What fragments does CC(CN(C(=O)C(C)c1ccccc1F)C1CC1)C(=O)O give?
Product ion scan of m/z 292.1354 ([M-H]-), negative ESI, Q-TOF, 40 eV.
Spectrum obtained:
186.0917 Th, 46
158.0618 Th, 100
145.0534 Th, 21
144.0469 Th, 7
142.0878 Th, 48
130.0681 Th, 38
123.0622 Th, 20
103.0904 Th, 2
98.0967 Th, 3
